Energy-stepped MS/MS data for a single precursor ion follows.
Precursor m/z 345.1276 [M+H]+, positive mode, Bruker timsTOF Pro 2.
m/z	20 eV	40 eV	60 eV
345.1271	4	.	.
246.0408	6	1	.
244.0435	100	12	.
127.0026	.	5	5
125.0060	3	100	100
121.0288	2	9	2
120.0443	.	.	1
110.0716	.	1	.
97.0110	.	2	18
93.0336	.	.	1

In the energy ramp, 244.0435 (C13H10NO2S+) starts as the base peak and 125.0060 (C6H5OS+) ends as it.
So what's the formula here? C18H20N2O3S. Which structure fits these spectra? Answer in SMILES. Cc1cscc1C(=O)Nc1ccc(C(=O)NC2CCOCC2)cc1.
